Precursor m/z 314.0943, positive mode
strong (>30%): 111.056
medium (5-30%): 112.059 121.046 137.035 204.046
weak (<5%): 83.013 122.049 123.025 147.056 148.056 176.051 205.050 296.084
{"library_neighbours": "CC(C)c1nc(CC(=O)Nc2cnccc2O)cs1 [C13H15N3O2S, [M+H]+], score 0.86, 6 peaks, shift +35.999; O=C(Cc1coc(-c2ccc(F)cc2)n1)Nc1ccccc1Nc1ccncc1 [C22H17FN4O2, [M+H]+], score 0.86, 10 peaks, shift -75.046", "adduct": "[M+H]+", "formula": "C16H12FN3O3", "smiles": "O=C(Cc1coc(-c2ccc(F)cc2)n1)Nc1cnccc1O", "instrument": "Bruker timsTOF Pro 2", "collision_energy": "40 eV", "ccs": "172.0"}
